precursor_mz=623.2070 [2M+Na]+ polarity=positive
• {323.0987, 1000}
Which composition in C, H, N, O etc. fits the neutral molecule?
C14H15F3N2O2
Degree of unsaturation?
7
Which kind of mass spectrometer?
Bruker timsTOF Pro 2
Energy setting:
60 eV
Collision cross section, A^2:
231.9
